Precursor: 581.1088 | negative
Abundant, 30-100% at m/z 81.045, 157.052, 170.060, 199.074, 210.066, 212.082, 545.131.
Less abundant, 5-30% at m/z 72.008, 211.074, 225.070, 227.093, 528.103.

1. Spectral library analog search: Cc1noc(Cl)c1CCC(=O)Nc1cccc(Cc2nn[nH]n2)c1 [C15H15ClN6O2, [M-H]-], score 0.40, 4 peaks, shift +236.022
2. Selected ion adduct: [M+Cl]-
3. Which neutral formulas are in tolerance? C25H22ClF3N6O3 (0.0 ppm), C17H34ClF2N2O9PS (+2.7 ppm), C23H27ClF3N4O4P (-3.0 ppm), C13H24F5N8O8P (+3.5 ppm); 343 CHNOPSFCl formulas within 5 ppm
4. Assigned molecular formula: C25H22ClF3N6O3
5. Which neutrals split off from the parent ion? ClH (hydrogen chloride) to 545.131
6. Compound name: Telotristat
7. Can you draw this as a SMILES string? Cc1ccn(-c2cc(Cl)ccc2C(Oc2cc(-c3ccc(CC(N)C(=O)O)cc3)nc(N)n2)C(F)(F)F)n1
8. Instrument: Orbitrap ID-X
9. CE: NCE 15/20/60 merged
